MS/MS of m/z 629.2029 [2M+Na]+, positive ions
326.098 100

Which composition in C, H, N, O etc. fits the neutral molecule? C14H16F3NO3
Which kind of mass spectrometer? Bruker timsTOF Pro 2
Energy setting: 20 eV
CCS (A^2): 229.2
